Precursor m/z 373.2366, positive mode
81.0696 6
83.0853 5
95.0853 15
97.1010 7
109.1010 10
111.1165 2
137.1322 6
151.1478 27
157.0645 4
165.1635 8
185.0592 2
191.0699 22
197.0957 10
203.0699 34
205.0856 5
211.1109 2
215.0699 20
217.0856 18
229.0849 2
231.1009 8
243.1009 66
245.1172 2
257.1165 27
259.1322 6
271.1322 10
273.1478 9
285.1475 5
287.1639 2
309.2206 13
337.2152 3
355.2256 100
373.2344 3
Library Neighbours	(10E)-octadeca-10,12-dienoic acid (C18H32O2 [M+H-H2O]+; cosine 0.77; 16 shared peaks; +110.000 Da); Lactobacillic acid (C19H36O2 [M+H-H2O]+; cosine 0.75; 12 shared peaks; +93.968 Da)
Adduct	[M+H-H2O]+
Candidate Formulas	C17H35N4O4P (+0.8 ppm), C23H34O5 (-1.9 ppm), C19H30F4N4 (-2.0 ppm), C24H38S2 (-4.1 ppm), C14H28F2N10O (-4.3 ppm); 22 CHNOPSFCl formulas within 5 ppm
Formula	C23H34O5
Class	Benzenoids > Benzene and substituted derivatives > Phenoxyacetic acid derivatives
Groups	carboxylic acid; alcohol; benzene ring
Smiles	CCCCCC(O)CCC1C(O)CC2Cc3c(cccc3OCC(=O)O)CC21
Name	Treprostinil
Instrument	Orbitrap ID-X
Collision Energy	15% (normalized)
